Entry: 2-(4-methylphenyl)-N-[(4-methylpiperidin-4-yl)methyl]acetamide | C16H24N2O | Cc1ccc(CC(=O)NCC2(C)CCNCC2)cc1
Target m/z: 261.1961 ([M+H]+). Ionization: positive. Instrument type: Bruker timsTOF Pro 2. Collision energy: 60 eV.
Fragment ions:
	112.113;35% C7H14N+
	105.071;100% C8H9+
	103.055;22% C8H7+
	84.081;10% C5H10N+
	82.066;3% C5H8N+
	79.055;25% C6H7+
	77.039;29% C6H5+
Collision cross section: 166.0
